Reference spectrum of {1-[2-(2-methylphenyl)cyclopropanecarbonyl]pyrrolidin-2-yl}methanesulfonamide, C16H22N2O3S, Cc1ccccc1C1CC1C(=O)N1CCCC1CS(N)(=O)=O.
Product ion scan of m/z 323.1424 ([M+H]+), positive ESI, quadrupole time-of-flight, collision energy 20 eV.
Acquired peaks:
HIGH, > 30 %: 159.0814 [C11H11O+]	165.0699
MID, 5–30 %: 131.0859 [C10H11+]	141.0711 [C11H9+]	167.0651	306.1157 [C16H20NO3S+]	323.1428 [C16H23N2O3S+]
LOW, ≤ 5 %: 144.0572 [C10H8O+]	148.0437 [C5H10NO2S+]	176.1070 [C11H14NO+]
Ion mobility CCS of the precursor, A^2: 175.3
